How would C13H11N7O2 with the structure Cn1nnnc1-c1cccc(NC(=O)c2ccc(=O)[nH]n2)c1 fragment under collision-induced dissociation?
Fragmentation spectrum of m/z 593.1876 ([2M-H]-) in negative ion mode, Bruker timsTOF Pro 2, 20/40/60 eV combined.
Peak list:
#Product m/z | I
95.026 | 0.09
117.044 | 0.03
120.021 | 0.02
296.090 | 1.00
Ion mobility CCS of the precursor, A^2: 241.9
